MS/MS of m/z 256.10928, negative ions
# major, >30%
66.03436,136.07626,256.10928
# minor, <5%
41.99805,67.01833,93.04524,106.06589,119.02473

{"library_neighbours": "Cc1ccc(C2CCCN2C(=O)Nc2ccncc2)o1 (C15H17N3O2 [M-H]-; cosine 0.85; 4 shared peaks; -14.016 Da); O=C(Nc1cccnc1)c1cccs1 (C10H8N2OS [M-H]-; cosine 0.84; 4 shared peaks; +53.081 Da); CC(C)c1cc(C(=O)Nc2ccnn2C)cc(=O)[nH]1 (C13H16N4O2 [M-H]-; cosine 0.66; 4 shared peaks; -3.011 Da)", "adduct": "[M-H]-", "neutral_mass": "257.1164", "candidate_formulas": "C14H15N3O2 (+0.5 ppm), C6H17ClFN7O (-0.6 ppm), C11H19ClF3N (+2.9 ppm), C8H21Cl2N5 (-3.3 ppm), C9H16ClN7 (+3.8 ppm); 8 CHNOPSFCl formulas within 5 ppm", "formula": "C14H15N3O2", "fragments": "136.07626 C8H10NO-; 67.01833 C4H3O-; 66.03436 C4H4N-", "smiles": "O=C(Nc1ccncc1)N1CCCC1c1ccco1", "instrument": "Orbitrap ID-X", "collision_energy": "NCE 20/30/60 merged"}
